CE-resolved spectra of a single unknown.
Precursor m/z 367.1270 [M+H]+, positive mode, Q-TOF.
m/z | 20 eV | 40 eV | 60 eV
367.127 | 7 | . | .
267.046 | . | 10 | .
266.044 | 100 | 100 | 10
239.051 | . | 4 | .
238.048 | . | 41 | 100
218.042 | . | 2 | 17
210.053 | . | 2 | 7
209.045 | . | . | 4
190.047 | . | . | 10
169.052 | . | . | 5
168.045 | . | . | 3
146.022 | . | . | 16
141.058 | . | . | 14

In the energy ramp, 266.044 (C13H7F3NO2+) starts as the base peak and 238.048 (C12H7F3NO+) ends as it.
1. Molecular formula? C18H17F3N2O3
2. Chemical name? N-(oxan-4-yl)-4-{[5-(trifluoromethyl)pyridin-2-yl]oxy}benzamide
3. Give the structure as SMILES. O=C(NC1CCOCC1)c1ccc(Oc2ccc(C(F)(F)F)cn2)cc1
